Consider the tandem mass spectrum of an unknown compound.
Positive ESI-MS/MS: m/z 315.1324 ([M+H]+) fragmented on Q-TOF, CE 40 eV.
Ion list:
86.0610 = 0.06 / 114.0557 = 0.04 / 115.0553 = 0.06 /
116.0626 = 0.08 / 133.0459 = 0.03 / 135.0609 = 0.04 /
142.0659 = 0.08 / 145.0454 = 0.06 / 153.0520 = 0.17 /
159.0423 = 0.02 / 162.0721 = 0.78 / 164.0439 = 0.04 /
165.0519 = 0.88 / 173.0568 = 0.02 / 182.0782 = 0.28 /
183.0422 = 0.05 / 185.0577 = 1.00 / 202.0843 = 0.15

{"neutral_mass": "314.1242", "precursor_ion": "C15H18F3N2O2+", "fragments": "202.0843 C10H11F3N+, 185.0577 C10H8F3+, 183.0422 C10H6F3+, 135.0609 C9H8F+, 116.0626 C9H8+, 114.0557 C5H8NO2+, 86.0610 C4H8NO+", "formula": "C15H17F3N2O2", "rdbe": "7", "groups": "amide; benzene ring; trifluoromethyl", "smiles": "CCC(=O)NCC(=O)NC1CC1c1ccccc1C(F)(F)F"}
